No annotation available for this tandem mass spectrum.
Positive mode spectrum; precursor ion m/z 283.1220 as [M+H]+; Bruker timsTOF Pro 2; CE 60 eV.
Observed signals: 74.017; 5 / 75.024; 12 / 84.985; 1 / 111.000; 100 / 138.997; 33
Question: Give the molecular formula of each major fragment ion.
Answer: 111.000 C6H4Cl+, 75.024 C6H3+, 74.017 C6H2+
Question: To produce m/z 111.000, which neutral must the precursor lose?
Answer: C8H16N2O2
Question: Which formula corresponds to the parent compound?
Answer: C14H19ClN2O2
Question: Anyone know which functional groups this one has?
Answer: amide, alcohol, tertiary amine, benzene ring, piperazine, aryl chloride
Question: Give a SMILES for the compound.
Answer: CC(O)CN1CCN(C(=O)c2ccc(Cl)cc2)CC1
